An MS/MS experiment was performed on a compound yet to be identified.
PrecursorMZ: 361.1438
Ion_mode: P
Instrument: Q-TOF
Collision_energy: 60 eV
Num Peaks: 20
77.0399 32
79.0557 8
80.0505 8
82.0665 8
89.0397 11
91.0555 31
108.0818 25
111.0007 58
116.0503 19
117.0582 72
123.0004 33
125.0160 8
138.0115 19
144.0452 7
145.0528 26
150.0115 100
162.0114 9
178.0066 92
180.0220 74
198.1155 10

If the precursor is [M+H]+, then M = 361.1438 - 1.0073 = 360.1365 Da.
Elemental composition C18H21ClN4O2 (+3.4 ppm, RDBE 10), picked from 91 formulas within 10 ppm.
Product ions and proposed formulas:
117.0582 C8H7N+, loss of C10H15ClN3O2
116.0503 C8H6N+, loss of C10H16ClN3O2
111.0007 C6H4Cl+, loss of C12H18N4O2
108.0818 C7H10N+, loss of C11H12ClN3O2
91.0555 C7H7+, loss of C11H15ClN4O2
89.0397 C7H5+, loss of C11H17ClN4O2
80.0505 C5H6N+, loss of C13H16ClN3O2
79.0557 C6H7+, loss of C12H15ClN4O2
77.0399 C6H5+, loss of C12H17ClN4O2; phenyl
Possible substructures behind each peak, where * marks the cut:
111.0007 *c1cccc(Cl)c1
108.0818 *C1CC2(CCN(*)C2)C1
79.0557 *c1cccc(*)c1
77.0399 *c1cccc(*)c1
With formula C18H21ClN4O2, the structure that explains the spectrum is CCOC1CC2(CCN(C(=O)c3cn(-c4cccc(Cl)c4)nn3)C2)C1.
